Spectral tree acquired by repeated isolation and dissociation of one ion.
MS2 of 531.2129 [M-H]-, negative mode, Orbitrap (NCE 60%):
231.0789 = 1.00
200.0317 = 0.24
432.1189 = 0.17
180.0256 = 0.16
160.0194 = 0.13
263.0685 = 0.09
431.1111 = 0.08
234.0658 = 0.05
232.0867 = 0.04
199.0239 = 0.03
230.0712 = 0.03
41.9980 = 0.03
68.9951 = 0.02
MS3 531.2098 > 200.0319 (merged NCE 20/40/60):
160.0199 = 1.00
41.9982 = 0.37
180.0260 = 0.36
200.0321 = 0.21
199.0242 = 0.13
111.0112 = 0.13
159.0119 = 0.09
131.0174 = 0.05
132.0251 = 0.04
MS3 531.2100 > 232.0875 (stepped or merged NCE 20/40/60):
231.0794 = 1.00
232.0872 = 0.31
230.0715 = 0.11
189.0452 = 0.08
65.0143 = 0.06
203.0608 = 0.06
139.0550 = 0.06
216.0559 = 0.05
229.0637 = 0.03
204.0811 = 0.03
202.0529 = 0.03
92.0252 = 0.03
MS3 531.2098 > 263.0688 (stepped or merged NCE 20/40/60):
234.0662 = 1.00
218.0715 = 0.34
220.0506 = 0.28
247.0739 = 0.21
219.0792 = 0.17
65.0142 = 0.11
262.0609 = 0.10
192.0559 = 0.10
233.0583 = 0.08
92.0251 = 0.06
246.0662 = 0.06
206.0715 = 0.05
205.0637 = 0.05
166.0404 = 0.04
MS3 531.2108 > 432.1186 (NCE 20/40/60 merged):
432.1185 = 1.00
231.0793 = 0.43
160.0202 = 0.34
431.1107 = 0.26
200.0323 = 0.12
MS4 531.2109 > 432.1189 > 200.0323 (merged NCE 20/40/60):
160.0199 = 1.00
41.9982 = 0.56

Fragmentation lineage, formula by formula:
C29H26F3N6O- -(C14H16F3N3O)-> C15H10N3-
C29H26F3N6O- -(C14H16N6)-> C15H10F3O-
What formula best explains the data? C29H27F3N6O. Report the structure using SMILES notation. c1(C(=O)Nc2ccc(CN3CCN(C)CC3)c(C(F)(F)F)c2)ccc(C)c(C#Cc2cnc3[nH]ncc3c2)c1.
